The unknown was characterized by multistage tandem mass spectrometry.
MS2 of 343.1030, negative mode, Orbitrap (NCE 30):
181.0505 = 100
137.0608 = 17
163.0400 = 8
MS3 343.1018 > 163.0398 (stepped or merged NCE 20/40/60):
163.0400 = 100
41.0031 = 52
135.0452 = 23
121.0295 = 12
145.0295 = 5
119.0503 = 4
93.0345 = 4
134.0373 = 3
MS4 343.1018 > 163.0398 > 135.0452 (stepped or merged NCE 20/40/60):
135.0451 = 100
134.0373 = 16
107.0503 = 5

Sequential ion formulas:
C15H19O9- -(C6H12O6)-> C9H7O3- -(CO)-> C8H7O2-
Q: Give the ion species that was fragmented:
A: [M-H]-
Q: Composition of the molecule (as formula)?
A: C15H20O9
Q: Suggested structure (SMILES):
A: O=C(O)CCc1cccc(O)c1OC1OC(CO)C(O)C(O)C1O
